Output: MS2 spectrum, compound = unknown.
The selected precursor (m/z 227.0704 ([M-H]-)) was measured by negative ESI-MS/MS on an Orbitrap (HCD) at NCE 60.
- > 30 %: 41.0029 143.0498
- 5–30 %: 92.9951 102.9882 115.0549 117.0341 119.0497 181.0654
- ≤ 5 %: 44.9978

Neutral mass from [M-H]-: 227.0704 + 1.0073 = 228.0777 Da.
Considering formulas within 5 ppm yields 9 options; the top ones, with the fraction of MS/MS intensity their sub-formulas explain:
C8H13N4O2P +0.3 ppm, 89%
C9H13ClN4O -0.5 ppm, 40%
C7H9FN6O2 +2.5 ppm, 89%
C14H12O3 -4.2 ppm, 92%
C5H14FN4O3P -4.7 ppm, 92%
Coverage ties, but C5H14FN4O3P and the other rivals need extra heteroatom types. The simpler C14H12O3 is right (-4.2 ppm; RDBE 9).
With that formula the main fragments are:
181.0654 C13H9O-, loss of CH2O2
119.0497 C8H7O-, loss of C6H4O2
117.0341 C8H5O-, loss of C6H6O2
Here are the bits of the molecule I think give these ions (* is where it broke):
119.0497 *C=Cc1ccc(O)cc1
117.0341 *C=Cc1ccc(O)cc1
Biosynthetic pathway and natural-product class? Shikimates and Phenylpropanoids; Stilbenoids; Monomeric stilbenes
Name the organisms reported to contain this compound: Vitis vinifera, Gnetum gnemon, Arachis hypogaea, among others
We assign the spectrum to resveratrol, formula C14H12O3, SMILES Oc1ccc(C=Cc2cc(O)cc(O)c2)cc1.
